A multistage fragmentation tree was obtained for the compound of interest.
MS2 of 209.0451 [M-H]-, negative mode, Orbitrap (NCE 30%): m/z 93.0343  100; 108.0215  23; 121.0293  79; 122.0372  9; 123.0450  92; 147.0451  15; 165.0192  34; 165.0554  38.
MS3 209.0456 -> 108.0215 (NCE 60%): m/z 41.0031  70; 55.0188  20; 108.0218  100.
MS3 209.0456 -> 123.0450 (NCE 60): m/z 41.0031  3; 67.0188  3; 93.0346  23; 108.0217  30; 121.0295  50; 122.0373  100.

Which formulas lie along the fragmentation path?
C10H9O5- -(C4H5O3)-> C6H4O2-
C10H9O5- -(C3H2O3)-> C7H7O2-
{"formula": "C10H10O5", "class": "Benzene and substituted derivatives / Benzoic acids and derivatives", "smiles": "CC1OC(=O)c2c(O)ccc(O)c2C1O"}
